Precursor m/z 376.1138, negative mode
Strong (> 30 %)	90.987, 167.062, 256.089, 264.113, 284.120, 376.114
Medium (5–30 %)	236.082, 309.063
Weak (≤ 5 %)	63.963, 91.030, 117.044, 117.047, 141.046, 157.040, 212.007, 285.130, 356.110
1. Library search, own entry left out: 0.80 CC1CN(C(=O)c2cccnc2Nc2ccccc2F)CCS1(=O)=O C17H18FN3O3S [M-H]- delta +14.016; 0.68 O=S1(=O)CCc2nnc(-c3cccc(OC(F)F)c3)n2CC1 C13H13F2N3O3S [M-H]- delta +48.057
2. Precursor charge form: [M-H]-
3. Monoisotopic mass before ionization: 377.1209
4. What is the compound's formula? C18H20FN3O3S
5. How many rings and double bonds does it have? 10
6. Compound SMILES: CC1(C)CN(C(=O)c2cccnc2Nc2ccccc2F)CCS1(=O)=O
7. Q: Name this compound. 4-{2-[(2-fluorophenyl)amino]pyridine-3-carbonyl}-2,2-dimethyl-1lambda6-thiomorpholine-1,1-dione
8. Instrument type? Bruker timsTOF Pro 2
9. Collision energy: 20/40/60 eV combined
10. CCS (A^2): 182.8
